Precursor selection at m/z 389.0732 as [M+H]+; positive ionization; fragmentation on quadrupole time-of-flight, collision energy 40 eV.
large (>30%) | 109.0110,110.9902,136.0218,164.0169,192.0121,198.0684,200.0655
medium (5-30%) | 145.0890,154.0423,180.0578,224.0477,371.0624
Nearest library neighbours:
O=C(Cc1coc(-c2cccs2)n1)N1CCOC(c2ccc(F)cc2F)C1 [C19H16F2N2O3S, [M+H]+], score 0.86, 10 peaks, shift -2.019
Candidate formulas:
C18H9FN8S (+1.1 ppm), C9H13Cl2F3N10 (+1.4 ppm), C17H8N8O4 (-2.4 ppm), C19H17ClN2O3S (+2.8 ppm); 208 CHNOPSFCl formulas within 10 ppm
Predicted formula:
C19H17ClN2O3S
Can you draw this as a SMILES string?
O=C(Cc1coc(-c2cccs2)n1)N1CCOC(c2cccc(Cl)c2)C1
